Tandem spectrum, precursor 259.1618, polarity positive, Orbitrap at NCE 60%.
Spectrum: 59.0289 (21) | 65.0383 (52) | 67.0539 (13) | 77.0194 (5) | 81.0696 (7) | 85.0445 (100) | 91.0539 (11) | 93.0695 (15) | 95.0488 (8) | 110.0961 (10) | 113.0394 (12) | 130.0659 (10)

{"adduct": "[M+H]+", "neutral_mass": "258.1544", "formula": "C13H20F2N2O", "smiles": "C12(N)CCCC1CN(C(=O)C1(C(C)(F)F)CC1)C2"}
